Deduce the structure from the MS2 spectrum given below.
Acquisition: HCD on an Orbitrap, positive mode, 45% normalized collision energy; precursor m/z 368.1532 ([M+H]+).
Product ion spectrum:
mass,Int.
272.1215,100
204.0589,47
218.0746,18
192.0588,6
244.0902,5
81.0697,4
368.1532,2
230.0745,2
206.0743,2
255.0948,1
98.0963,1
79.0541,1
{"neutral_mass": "367.1467", "precursor_ion": "C19H22N5OS+", "fragments": "272.1215 C15H18N3S+; 244.0902 C13H14N3S+; 218.0746 C11H12N3S+; 204.0589 C10H10N3S+; 192.0588 C9H10N3S+", "formula": "C19H21N5OS", "rdbe": "12", "groups": "aniline nitrogen; piperidine; thiophene; pyrimidine", "smiles": "c12c(sc3ncnc(N4CCC(COc5cnccn5)CC4)c13)CCC2"}
